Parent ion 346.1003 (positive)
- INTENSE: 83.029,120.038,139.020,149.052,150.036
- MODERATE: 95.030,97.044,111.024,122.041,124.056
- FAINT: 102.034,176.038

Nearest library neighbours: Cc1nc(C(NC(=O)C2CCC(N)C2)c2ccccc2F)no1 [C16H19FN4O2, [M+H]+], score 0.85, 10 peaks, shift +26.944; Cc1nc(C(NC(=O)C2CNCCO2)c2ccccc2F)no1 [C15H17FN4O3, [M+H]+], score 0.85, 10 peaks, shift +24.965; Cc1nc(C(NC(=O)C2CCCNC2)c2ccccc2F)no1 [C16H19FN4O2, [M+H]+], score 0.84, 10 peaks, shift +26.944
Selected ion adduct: [M+H]+
Give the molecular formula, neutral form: C17H13F2N3O3
Annotated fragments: 124.056 C7H7FN+, 111.024 C6H4FO+, 97.044 C6H6F+, 83.029 C5H4F+
Proposed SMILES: Cc1nc(C(NC(=O)c2cc(F)ccc2O)c2ccccc2F)no1
Which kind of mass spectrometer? Bruker timsTOF Pro 2
Collision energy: 60 eV
CCS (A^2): 175.2
